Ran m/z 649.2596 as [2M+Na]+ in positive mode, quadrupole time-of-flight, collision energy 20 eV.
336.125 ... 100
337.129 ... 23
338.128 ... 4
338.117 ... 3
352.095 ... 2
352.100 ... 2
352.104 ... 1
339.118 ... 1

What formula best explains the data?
C15H23NO4S
What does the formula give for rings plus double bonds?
5
